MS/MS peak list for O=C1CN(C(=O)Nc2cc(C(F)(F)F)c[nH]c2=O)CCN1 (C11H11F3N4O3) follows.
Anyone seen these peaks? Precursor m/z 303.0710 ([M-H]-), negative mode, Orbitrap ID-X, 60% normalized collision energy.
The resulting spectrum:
peaks <- data.frame(mz = c(203.0069, 183.0005, 107.0047, 155.0057, 41.9981, 127.0109, 157.0214),
  intensity = c(1000, 753, 100, 59, 53, 46, 21))
